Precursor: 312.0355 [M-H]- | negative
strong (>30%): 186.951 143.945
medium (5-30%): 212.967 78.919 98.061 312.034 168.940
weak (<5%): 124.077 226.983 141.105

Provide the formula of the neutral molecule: C12H16BrN3O2. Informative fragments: 78.919 = bromide. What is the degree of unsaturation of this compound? 6. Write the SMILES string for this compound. CC1CCC(C(N)=O)CN1C(=O)c1cc(Br)c[nH]1. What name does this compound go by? 1-(4-bromo-1H-pyrrole-2-carbonyl)-6-methylpiperidine-3-carboxamide. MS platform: Bruker timsTOF Pro 2. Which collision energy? 40 eV. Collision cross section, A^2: 173.0.
